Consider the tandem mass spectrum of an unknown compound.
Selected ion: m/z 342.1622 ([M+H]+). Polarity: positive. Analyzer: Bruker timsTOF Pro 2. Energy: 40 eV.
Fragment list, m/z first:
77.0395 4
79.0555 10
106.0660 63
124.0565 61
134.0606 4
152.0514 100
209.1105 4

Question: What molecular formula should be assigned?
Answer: C19H20FN3O2
Question: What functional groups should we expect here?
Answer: amide; benzene ring; aryl fluoride
Question: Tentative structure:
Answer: NC(=O)c1ccc(CN(C(=O)c2[nH]ccc2C2CC2)C2CC2)c(F)c1
